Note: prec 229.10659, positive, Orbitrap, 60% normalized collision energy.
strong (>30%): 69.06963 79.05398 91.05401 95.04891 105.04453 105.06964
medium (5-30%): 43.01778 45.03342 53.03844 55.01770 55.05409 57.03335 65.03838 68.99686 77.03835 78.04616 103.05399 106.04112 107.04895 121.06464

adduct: [M+H]+
formula: C11H16O5
rdbe: 4
groups: alcohol, methoxy
smiles: COc1cc(=O)oc(C(C)C(C)O)c1CO
name: (7S,8R)-(-)-Chlamydospordiol
main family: Nectriaceae
